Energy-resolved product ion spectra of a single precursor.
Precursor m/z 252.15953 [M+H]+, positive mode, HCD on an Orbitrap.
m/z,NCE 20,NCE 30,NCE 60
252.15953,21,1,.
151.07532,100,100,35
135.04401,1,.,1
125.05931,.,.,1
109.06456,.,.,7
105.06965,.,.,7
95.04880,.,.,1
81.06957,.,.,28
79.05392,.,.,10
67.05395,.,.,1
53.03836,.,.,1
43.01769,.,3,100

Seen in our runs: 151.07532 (C9H11O2+) tops the low-energy scan, 43.01769 (C2H3O+) tops the high-energy scan.
Q: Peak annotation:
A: 151.07532 C9H11O2+; 81.06957 C6H9+; 79.05392 C6H7+; 43.01769 C2H3O+
Q: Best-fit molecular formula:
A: C14H21NO3
Q: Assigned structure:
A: Cc1oc(C(C)C)cc1C(=O)NCC1CCCO1
